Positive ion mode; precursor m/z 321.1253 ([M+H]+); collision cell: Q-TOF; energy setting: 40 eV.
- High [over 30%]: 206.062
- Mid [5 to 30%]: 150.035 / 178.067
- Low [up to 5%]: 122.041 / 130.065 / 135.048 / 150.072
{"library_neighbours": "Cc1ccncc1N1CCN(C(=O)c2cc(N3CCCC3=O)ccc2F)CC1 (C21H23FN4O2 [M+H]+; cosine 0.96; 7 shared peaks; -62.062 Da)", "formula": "C16H17FN2O4", "precursor_ion": "C16H18FN2O4+", "smiles": "O=C(NC1(C(=O)O)CCC1)c1cc(N2CCCC2=O)ccc1F", "name": "1-[2-fluoro-5-(2-oxopyrrolidin-1-yl)benzamido]cyclobutane-1-carboxylic acid"}
